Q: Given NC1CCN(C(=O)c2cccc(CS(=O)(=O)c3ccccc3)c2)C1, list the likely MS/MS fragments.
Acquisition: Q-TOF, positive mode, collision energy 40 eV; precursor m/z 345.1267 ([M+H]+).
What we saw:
89.0393 (49, C7H5+), 90.0468 (264, C7H6+), 118.0421 (999, C8H6O+), 133.0291 (120), 204.1264 (41, C12H16N2O+), 259.0430 (769, C14H11O3S+)
Ion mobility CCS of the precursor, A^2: 181.1
